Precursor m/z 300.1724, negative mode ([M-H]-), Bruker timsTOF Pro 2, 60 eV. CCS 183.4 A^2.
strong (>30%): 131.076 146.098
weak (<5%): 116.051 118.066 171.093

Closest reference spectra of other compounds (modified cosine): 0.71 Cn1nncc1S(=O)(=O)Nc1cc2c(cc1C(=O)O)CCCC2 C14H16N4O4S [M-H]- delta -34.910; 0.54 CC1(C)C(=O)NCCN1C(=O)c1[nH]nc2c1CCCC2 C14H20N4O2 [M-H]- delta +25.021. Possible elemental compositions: C12H26F3N3S (-0.9 ppm), C17H23N3O2 (+2.2 ppm), C16H28ClNO2 (-3.9 ppm), C11H25F2N3O4 (-5.4 ppm), C10H20FN9O (+7.3 ppm); 15 CHNOPSFCl formulas within 10 ppm. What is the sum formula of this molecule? C17H23N3O2. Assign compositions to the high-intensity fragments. 171.093 C11H11N2-, 146.098 C10H12N-, 131.076 C9H9N-, 118.066 C8H8N-, 116.051 C8H6N-. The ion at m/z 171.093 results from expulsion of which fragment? C6H11NO2. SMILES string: CC1NC(=O)CCC1NC(=O)c1cc(C2CC2)[nH]c1C1CC1. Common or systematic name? 2,5-dicyclopropyl-N-(2-methyl-6-oxopiperidin-3-yl)-1H-pyrrole-3-carboxamide.
